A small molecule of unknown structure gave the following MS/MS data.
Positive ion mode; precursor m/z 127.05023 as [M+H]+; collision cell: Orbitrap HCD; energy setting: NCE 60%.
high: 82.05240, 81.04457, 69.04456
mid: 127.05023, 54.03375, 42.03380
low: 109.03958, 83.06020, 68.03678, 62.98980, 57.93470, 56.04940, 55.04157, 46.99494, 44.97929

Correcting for [M+H]+, the parent compound comes out at 127.05023 - 1.0073 = 126.0430 Da.
Formula: C5H6N2O2 | error +0.2 ppm | RDBE 4 | only hit within 5 ppm
Taking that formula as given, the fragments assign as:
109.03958 C5H5N2O+, loss of water (H2O)
82.05240 C4H6N2+, loss of CHO2
81.04457 C4H5N2+, loss of formic acid (or H2O + CO) (CH2O2)
69.04456 C3H5N2+, loss of C2H2O2
Observed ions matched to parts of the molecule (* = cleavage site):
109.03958 *C(=O)Cn1ccnc1
82.05240 *Cn1ccnc1
81.04457 *Cn1ccnc1
69.04456 *n1ccnc1
So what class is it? Organic acids and derivatives > Carboxylic acids and derivatives > Amino acids, peptides, and analogues
The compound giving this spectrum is 1-Imidazoleacetic acid, C5H6N2O2, SMILES O=C(O)Cn1ccnc1.
